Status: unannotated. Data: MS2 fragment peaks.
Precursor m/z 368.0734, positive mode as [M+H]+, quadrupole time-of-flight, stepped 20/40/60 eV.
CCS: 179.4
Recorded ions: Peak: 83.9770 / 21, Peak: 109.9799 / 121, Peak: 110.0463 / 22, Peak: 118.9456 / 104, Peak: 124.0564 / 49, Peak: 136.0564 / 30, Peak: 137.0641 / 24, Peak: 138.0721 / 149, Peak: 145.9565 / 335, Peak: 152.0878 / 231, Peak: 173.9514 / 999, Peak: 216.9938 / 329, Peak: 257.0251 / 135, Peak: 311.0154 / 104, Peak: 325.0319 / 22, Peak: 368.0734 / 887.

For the [M+H]+ case the neutral comes to 368.0734 - 1.0073 = 367.0661 Da.
Elemental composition C17H16Cl2FN3O (+1.8 ppm, RDBE 10), picked from 136 formulas within 10 ppm.
Can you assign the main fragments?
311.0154 C14H10Cl2FN2O+, loss of C3H7N
257.0251 C11H11Cl2N2O+, loss of C6H6FN
216.9938 C8H7Cl2N2O+, loss of C9H10FN
173.9514 C6H2Cl2NO+, loss of C11H15FN2
152.0878 C9H11FN+, loss of C8H6Cl2N2O
138.0721 C8H9FN+, loss of C9H8Cl2N2O
124.0564 C7H7FN+, loss of C10H10Cl2N2O
Matched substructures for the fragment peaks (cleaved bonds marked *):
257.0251 *CCN(C(=O)c1c(Cl)cncc1Cl)C(C)C*
173.9514 *C(=O)c1c(Cl)cncc1Cl
Answer: C17H16Cl2FN3O, CC1CN(c2ccccc2F)CCN1C(=O)c1c(Cl)cncc1Cl
